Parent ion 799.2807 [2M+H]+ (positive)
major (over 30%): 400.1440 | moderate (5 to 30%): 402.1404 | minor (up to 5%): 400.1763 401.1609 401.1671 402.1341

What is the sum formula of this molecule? C21H22ClN3O3. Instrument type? Bruker timsTOF Pro 2. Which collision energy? 20 eV. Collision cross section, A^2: 287.1.
